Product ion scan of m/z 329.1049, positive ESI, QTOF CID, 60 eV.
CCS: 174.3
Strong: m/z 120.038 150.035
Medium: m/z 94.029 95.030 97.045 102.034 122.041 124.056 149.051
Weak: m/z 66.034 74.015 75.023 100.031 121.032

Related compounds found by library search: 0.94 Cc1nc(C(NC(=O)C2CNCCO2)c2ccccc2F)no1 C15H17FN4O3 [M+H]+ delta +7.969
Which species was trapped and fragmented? [M+H]+
Anyone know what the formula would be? C16H13FN4O3
What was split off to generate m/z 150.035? C8H9N3O2
Structure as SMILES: Fc1ccccc1C(NC(=O)c1ncccc1O)c1noc(C)n1
